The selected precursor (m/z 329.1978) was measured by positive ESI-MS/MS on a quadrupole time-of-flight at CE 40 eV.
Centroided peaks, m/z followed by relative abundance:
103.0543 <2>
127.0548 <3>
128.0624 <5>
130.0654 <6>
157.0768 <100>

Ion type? [M+H]+. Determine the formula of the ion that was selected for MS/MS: C18H25N4O2+. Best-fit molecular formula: C18H24N4O2. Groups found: amide; methoxy; tertiary amine; benzene ring; piperidine; pyrazole. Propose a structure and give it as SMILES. COCC(=O)NC1CCN(Cc2ccc(-n3cccn3)cc2)CC1. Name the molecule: 2-methoxy-N-(1-{[4-(1H-pyrazol-1-yl)phenyl]methyl}piperidin-4-yl)acetamide.
